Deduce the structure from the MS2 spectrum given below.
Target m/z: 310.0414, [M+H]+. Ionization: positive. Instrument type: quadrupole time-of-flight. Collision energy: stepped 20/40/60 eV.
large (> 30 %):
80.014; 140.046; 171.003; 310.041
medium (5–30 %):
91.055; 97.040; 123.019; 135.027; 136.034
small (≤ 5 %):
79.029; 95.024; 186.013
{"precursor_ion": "C13H13ClN3O2S+", "fragments": "171.003 C8H8ClS+, 140.046 C5H6N3O2+, 136.034 C8H8S+, 135.027 C8H7S+, 80.014 C4H2NO+", "formula": "C13H12ClN3O2S", "groups": "amide, thiophene, aryl chloride", "smiles": "O=C(NC1CCCc2sc(Cl)cc21)c1ccc(=O)[nH]n1", "name": "N-(2-chloro-4,5,6,7-tetrahydro-1-benzothiophen-4-yl)-6-oxo-1,6-dihydropyridazine-3-carboxamide"}
